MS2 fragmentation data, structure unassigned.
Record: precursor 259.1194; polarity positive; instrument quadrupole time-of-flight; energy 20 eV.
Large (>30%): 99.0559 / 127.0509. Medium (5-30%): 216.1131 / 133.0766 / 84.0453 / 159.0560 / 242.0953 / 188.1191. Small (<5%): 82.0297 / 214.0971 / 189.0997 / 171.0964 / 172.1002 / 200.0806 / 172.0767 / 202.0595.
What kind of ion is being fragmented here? [M+H]+. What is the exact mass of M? 258.1117. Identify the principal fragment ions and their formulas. 216.1131 C12H14N3O+; 159.0560 C9H7N2O+; 133.0766 C8H9N2+; 99.0559 C4H7N2O+; 84.0453 C4H6NO+. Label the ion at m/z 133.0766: C8H9N2+. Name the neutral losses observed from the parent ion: CHNO (isocyanic acid) to 216.1131. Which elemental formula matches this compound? C13H14N4O2. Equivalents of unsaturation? 9. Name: {1-[3-(4-methylphenyl)-1,2,4-oxadiazol-5-yl]cyclopropyl}urea. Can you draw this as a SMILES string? Cc1ccc(-c2noc(C3(NC(N)=O)CC3)n2)cc1.
